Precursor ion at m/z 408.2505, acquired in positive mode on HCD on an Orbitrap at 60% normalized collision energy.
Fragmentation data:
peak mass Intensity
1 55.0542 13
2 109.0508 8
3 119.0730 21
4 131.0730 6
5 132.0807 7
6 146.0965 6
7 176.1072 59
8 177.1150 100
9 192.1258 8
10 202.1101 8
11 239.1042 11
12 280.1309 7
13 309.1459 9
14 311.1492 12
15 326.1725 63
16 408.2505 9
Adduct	[M+H]+
Formula	C22H29N7O
Smiles	Cc1cc(N2CCOCC2)ccc1Nc1nc(NC2CCCCC2)c2[nH]cnc2n1
